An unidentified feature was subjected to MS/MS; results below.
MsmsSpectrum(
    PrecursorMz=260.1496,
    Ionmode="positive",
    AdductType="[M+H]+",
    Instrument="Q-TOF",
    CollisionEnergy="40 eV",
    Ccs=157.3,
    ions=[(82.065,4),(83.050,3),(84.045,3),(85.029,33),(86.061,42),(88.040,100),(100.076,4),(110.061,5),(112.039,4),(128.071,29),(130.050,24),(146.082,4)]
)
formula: C12H21NO5
smiles: COC(C)(C)CC(=O)N1CCOC(CC(=O)O)C1
name: 2-[4-(3-methoxy-3-methylbutanoyl)morpholin-2-yl]acetic acid
